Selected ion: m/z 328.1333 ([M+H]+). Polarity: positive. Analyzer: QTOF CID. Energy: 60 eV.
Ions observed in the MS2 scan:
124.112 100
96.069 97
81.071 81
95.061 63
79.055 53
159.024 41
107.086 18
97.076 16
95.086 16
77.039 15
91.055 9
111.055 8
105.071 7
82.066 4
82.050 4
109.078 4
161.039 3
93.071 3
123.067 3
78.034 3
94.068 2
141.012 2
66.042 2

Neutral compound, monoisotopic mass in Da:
327.1253
What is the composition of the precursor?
C14H22N3O4S+
Which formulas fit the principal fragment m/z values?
124.112 C8H14N+, 96.069 C5H8N2+, 95.061 C5H7N2+, 81.071 C6H9+, 79.055 C6H7+
Suggest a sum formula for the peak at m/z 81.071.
C6H9+
How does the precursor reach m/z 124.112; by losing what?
C6H8N2O4S
Elemental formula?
C14H21N3O4S
RDB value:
6
Groups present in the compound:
carboxylic acid; sulfonamide; pyrrolidine; pyrazole
Suggested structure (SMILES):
Cc1n[nH]c(C)c1S(=O)(=O)N1C(C(=O)O)CC2CCCCC21
Assigned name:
1-[(3,5-dimethyl-1H-pyrazol-4-yl)sulfonyl]-octahydro-1H-indole-2-carboxylic acid
